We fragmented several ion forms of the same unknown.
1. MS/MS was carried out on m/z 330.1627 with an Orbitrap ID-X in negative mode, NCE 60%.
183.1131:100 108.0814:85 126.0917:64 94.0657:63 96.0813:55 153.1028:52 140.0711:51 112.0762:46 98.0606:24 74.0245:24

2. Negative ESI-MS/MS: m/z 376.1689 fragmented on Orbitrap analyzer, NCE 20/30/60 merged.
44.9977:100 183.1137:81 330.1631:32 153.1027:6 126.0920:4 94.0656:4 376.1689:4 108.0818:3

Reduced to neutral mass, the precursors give 331.1700 from 330.1627 as [M-H]-; 331.1707 from 376.1689 as [M+HCOO]-.
Anyone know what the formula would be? C15H23F2N3O3. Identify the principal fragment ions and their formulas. from the [M+HCOO]- precursor, 330.1631 C15H22F2N3O3-, 183.1137 C9H15N2O2-, 153.1027 C8H13N2O-, 126.0920 C7H12NO-, 94.0656 C6H8N-. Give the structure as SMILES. C1CC(NC(=O)N2CC3COCCC3(C(=O)NC)C2)CC1(F)F.
